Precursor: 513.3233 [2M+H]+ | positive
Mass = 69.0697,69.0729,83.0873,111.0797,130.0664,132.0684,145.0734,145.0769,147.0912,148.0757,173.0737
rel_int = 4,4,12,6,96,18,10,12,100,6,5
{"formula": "C16H20N2O", "fragments": "147.0912 C9H11N2+; 145.0769 C9H9N2+; 132.0684 C8H8N2+; 130.0664 C9H8N+; 83.0873 C6H11+", "smiles": "C=CC(C)(C)CC(=O)Nc1c(C)[nH]c2ccccc12", "instrument": "Bruker timsTOF Pro 2", "collision_energy": "60 eV", "ccs": "222.2"}
